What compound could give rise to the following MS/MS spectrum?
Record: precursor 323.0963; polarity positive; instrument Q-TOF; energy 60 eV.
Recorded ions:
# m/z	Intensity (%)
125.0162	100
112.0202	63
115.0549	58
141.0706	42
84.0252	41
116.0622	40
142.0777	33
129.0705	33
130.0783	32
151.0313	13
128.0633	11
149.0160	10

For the [M+H]+ case the neutral comes to 323.0963 - 1.0073 = 322.0890 Da.
Taking C16H16ClFN2O2 from the 70 candidates at 10 ppm (+1.8 ppm error, RDBE 9).
With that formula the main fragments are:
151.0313 C9H8Cl+, loss of C7H9FN2O2
142.0777 C11H10+, loss of C5H7ClFN2O2
116.0622 C9H8+, loss of C7H9ClFN2O2
112.0202 C5H3FNO+, loss of C11H14ClNO
84.0252 C4H3FN+, loss of C12H14ClNO2
Output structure O=C(c1cc(F)c[nH]1)N1CC(CO)C(c2ccc(Cl)cc2)C1, formula C16H16ClFN2O2.
